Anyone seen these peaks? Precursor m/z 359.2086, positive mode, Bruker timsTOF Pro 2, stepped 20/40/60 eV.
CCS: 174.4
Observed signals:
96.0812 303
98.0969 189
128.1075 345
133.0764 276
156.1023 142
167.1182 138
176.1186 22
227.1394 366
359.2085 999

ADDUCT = [M+H]+
FORMULA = C19H26N4O3
SMILES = COC1CCCCN(CC(=O)NCCn2c(C)nc3ccccc32)C1=O
